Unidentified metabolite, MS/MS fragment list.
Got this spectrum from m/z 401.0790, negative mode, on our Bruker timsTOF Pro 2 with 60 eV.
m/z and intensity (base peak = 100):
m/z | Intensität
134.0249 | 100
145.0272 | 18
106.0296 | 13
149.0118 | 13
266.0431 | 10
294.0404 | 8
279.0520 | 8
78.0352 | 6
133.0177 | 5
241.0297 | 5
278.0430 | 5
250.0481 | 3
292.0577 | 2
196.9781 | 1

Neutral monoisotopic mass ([M-H]-): 401.0790 + 1.0073 = 402.0863 Da
Accurate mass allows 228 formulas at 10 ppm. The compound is C17H17F3N2O4S (+0.4 ppm, 9 rings plus double bonds).
What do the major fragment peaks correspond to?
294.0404 C14H10F2NO2S-, loss of C3H6FNO2
278.0430 C14H7F3NO2-, loss of C3H9NO2S
145.0272 C7H4F3-, loss of C10H12N2O4S
Substructures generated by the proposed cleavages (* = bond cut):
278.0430 *Oc1ccc(NC(=O)c2ccc(C(F)(F)F)cc2)cc1*
145.0272 *c1ccc(C(F)(F)F)cc1
The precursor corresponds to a C17H17F3N2O4S species with structure COc1ccc(NC(=O)c2ccc(C(F)(F)F)cc2)cc1S(=O)(=O)N(C)C.
